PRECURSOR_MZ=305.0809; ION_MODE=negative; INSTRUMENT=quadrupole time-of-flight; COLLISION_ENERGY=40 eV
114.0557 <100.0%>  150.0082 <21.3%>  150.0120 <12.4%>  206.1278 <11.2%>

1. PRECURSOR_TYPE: [M-H]-
2. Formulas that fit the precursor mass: C14H15ClN4O2 (-0.6 ppm), C9H16Cl2N8 (+2.2 ppm), C8H16F2N2O8 (+2.3 ppm); 64 CHNOPSFCl formulas within 10 ppm
3. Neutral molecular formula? C14H15ClN4O2
4. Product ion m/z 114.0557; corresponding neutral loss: C9H6ClN3
5. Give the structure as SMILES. O=C(O)C1CCCN1Cc1cn(-c2ccc(Cl)cc2)nn1
